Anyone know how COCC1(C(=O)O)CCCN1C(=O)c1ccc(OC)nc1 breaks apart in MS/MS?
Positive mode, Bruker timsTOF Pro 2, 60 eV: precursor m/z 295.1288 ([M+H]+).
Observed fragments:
77.026 ... 10.6%
78.034 ... 40.0%
80.050 ... 38.7%
81.034 ... 15.0%
82.065 ... 20.3%
93.021 ... 56.5%
94.029 ... 15.7%
95.013 ... 82.5%
106.029 ... 11.1%
108.045 ... 99.1%
109.052 ... 100.0%
114.091 ... 10.4%
122.024 ... 22.7%
132.045 ... 9.6%
136.040 ... 84.6%
187.087 ... 17.0%
CCS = 166.2
